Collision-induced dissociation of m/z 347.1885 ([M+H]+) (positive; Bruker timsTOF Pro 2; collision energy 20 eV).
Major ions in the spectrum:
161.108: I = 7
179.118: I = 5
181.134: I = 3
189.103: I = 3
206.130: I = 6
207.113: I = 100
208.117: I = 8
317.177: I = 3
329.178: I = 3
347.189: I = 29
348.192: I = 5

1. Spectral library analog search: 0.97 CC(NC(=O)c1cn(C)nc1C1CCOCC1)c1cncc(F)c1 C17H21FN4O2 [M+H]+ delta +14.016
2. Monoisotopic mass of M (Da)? 346.1805
3. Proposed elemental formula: C18H23FN4O2
4. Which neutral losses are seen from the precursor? H2O (water) to 329.178, CH2O (formaldehyde) to 317.177
5. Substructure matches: amide; pyridine; pyrazole; aryl fluoride
6. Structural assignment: CCn1cc(C(=O)NC(C)c2cncc(F)c2)c(C2CCOCC2)n1
7. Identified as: 1-ethyl-N-[1-(5-fluoropyridin-3-yl)ethyl]-3-(oxan-4-yl)-1H-pyrazole-4-carboxamide
